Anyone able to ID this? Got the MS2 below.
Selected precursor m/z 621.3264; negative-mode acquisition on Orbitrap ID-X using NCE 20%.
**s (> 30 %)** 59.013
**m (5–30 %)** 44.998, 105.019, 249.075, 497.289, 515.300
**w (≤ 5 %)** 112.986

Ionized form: [M+HCOO]-. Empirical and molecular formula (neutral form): C32H48O9. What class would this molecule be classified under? Lipids and lipid-like molecules > Steroids and steroid derivatives > Steroid lactones. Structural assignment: COC1CC(OC2CCC3(C)C(CCC4C3CCC3(C)C(C5=CC(=O)OC5)C(OC(C)=O)CC43O)C2)OC(C)C1O.
